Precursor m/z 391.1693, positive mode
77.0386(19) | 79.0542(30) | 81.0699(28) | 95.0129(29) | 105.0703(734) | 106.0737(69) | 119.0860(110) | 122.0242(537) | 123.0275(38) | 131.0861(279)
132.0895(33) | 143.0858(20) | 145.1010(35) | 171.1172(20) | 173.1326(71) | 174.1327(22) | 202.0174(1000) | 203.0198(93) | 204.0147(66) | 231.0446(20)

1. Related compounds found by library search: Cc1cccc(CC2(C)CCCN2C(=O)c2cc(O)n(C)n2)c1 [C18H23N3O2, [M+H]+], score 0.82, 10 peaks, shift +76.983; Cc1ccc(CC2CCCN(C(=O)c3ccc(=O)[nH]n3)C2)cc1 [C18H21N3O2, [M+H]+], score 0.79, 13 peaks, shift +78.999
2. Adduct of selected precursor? [M+H]+
3. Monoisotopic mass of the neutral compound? 390.1613
4. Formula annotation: C20H26N2O4S
5. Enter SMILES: Cc1ccc(C2C(C)CCCN2C(=O)c2ccc(CNS(C)(=O)=O)o2)cc1
6. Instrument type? Bruker timsTOF Pro 2
7. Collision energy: 40 eV
8. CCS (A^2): 193.9
